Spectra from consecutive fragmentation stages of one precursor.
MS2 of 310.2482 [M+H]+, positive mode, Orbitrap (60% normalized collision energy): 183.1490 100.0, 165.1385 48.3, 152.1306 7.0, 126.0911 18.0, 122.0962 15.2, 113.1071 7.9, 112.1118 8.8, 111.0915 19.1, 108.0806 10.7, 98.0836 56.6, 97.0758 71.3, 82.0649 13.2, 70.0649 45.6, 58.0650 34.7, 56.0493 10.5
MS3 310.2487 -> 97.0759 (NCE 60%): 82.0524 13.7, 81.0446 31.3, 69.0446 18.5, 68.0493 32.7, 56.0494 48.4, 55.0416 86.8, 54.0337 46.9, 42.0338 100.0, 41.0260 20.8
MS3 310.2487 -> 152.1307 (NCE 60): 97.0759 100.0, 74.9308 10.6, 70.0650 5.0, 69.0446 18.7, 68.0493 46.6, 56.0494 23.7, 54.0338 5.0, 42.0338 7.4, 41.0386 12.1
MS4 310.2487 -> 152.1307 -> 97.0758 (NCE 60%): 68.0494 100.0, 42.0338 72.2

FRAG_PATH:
C17H32N3O2+ -(C12H23NO2)-> C5H9N2+
C17H32N3O2+ -(C8H16NO2)-> C9H16N2+ -(C4H7)-> C5H9N2+
1. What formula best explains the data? C17H31N3O2
2. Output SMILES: O=C(CN1CCN(CC(O)C2CC2)CC1)N1CCCCCC1
